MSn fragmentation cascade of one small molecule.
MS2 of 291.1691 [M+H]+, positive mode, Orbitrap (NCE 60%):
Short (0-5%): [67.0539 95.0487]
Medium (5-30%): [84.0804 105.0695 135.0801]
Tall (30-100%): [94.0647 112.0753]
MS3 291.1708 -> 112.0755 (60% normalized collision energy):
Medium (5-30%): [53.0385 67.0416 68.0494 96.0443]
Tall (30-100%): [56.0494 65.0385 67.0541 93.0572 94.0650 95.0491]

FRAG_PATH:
C16H23N2O3+ -(C10H13NO2)-> C6H10NO+
FORMULA: C16H22N2O3
SMILES: COc1cccc(CCNC(=O)C2CC3OCCC3N2)c1
